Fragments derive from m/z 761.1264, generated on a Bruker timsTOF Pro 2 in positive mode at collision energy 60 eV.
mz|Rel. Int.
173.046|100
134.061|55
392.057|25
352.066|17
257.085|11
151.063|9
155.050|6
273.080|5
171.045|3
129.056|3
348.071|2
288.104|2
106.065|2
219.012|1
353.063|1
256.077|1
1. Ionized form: [2M+Na]+
2. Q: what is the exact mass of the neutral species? 369.0682
3. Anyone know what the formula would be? C16H16FNO6S
4. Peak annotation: 134.061 C8H8NO+
5. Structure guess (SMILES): COc1cc(F)c(S(=O)(=O)Nc2c(C)cccc2C(=O)O)cc1OC
6. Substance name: 2-(2-fluoro-4,5-dimethoxybenzenesulfonamido)-3-methylbenzoic acid
